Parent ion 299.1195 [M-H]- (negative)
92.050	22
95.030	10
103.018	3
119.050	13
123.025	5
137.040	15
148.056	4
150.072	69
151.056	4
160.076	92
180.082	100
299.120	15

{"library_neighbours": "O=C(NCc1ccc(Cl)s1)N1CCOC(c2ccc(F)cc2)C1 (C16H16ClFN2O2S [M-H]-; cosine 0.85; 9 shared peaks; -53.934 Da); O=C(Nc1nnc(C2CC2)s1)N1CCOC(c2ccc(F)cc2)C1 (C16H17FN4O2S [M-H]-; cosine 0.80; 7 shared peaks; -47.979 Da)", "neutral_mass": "300.1274", "formula": "C17H17FN2O2", "fragments": "160.076 C10H10NO-, 150.072 C9H9FN-, 92.050 C6H6N-", "groups": "urea, benzene ring, morpholine, aryl fluoride", "smiles": "O1CCN(C(=O)Nc2ccccc2)CC1c1ccc(F)cc1", "instrument": "Orbitrap ID-X", "collision_energy": "stepped or merged NCE 20/30/60"}
